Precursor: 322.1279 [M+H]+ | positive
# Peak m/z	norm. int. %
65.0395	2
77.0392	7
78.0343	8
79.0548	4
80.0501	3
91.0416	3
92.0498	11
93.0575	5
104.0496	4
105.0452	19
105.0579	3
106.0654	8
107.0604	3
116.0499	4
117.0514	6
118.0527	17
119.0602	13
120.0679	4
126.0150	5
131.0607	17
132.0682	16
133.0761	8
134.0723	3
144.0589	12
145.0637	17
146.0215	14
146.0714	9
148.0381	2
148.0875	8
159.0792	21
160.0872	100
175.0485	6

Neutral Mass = 321.1201
Formula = C15H14F3N5
Precursor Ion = C15H15F3N5+
Fragments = 160.0872 C9H10N3+; 159.0792 C9H9N3+; 146.0714 C8H8N3+; 146.0215 C6H3F3N+; 145.0637 C8H7N3+; 131.0607 C8H7N2+; 105.0452 C6H5N2+; 92.0498 C6H6N+
Rdbe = 10
Name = N-({1,3-dimethyl-1H-pyrazolo[3,4-b]pyridin-5-yl}methyl)-4-(trifluoromethyl)pyridin-2-amine
Smiles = n1ccc(C(F)(F)F)cc1NCc1cnc2c(c1)c(C)nn2C
Instrument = Bruker timsTOF Pro 2
Collision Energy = 60 eV
Ccs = 174.8
